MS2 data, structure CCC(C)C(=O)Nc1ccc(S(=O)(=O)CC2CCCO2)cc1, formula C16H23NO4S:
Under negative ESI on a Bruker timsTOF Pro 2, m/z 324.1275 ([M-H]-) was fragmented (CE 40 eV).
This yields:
> 30 %: [175.100 [C11H13NO-]]
5–30 %: [118.030 [C7H4NO-] 191.095 134.025]
≤ 5 %: [324.127 [C16H22NO4S-] 181.992 [C7H4NO3S-]]
